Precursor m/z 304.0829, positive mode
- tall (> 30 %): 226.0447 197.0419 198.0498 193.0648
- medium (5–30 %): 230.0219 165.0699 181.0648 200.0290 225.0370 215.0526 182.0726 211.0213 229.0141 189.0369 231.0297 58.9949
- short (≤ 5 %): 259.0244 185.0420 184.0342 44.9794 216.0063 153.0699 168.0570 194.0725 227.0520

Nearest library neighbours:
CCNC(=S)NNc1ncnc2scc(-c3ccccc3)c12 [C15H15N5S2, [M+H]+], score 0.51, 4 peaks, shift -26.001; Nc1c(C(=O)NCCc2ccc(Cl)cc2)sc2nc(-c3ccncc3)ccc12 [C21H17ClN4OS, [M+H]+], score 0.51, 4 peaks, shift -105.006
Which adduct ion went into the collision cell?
[M+H]+
Molecular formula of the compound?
C16H17NOS2
Interpreted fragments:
230.0219 C13H10S2+; 226.0447 C14H10OS+; 225.0370 C14H9OS+; 215.0526 C13H11OS+; 211.0213 C13H7OS+; 200.0290 C12H8OS+; 198.0498 C13H10S+; 197.0419 C13H9S+
Anyone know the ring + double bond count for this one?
9
Structure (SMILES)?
Cc1sc(CN(C)C)c2c1C(=O)c1ccccc1CS2
Instrument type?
Orbitrap ID-X
CE:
NCE 60%
